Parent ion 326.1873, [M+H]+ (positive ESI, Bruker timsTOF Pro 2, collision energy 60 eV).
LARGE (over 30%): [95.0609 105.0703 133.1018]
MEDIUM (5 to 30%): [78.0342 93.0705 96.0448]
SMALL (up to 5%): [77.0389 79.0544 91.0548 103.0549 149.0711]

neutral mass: 325.1790
candidate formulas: C16H24FN3O3 (-0.4 ppm), C18H28ClNO2 (-2.6 ppm), C10H25FN7O2P (+2.7 ppm), C19H23N3O2 (+3.1 ppm); 27 CHNOPSFCl formulas within 10 ppm
formula: C19H23N3O2
smiles: Cc1ccc(C(C)(C)C(=O)NCCC(=O)Nc2ccncc2)cc1
